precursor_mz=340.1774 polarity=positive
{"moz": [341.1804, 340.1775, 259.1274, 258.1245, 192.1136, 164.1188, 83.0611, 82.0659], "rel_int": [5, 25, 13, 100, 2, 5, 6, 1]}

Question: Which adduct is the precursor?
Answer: [M+H]+
Question: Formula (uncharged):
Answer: C18H21N5O2
Question: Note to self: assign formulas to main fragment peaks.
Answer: 258.1245 C14H16N3O2+; 164.1188 C9H14N3+; 83.0611 C4H7N2+
Question: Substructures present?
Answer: amide; lactam; tertiary amine; benzene ring; pyrrolidine; imidazole
Question: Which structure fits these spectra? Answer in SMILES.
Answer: Cn1ccnc1C1CCCN1CC(=O)N1CC(=O)Nc2ccccc21
Question: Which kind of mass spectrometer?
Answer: Bruker timsTOF Pro 2
Question: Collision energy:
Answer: 20 eV
Question: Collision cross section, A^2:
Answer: 180.3
